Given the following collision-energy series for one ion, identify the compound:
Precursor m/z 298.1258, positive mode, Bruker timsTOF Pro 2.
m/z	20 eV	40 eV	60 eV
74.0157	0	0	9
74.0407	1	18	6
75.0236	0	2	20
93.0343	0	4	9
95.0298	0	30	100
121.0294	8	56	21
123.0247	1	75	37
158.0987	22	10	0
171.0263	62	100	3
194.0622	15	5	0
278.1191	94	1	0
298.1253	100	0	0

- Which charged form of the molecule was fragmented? [M+H]+
- Molecular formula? C15H17F2NO3
- Please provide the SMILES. O=C(c1ccccc1OC(F)F)N1CCOC2(CCC2)C1
